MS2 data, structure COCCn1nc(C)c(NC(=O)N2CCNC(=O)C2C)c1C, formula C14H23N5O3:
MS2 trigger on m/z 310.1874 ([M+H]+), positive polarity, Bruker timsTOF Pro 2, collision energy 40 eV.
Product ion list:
- abundant, > 30 %: 164.082 [C8H10N3O+] 196.109 [C9H14N3O2+]
- less abundant, 5–30 %: 123.056 [C6H7N2O+] 138.067 [C6H8N3O+]
- low abundance, ≤ 5 %: 80.050 [C5H6N+] 87.093 [C4H11N2+] 94.066 [C6H8N+] 95.061 [C5H7N2+] 113.072 [C5H9N2O+] 121.040 [C6H5N2O+] 121.077 [C7H9N2+] 122.048 136.088 [C7H10N3+] 147.056 [C8H7N2O+] 239.151 [C11H19N4O2+]
CCS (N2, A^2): 179.4
